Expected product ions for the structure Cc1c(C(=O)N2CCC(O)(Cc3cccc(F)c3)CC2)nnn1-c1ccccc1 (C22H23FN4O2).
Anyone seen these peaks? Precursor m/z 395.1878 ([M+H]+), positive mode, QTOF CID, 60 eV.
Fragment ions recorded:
+ (up to 5%): 115.0541 [C9H7+]	128.0498	133.0453 [C9H6F+]	144.0801
++ (5 to 30%): 77.0384 [C6H5+]	103.0545 [C8H7+]	117.0576	127.0544 [C10H7+]	132.0797	146.0535 [C10H7F+]	147.0606 [C10H8F+]	158.0603 [C10H8NO+]
+++ (over 30%): 109.0451 [C7H6F+]	118.0655	130.0655	160.0757 [C10H10NO+]
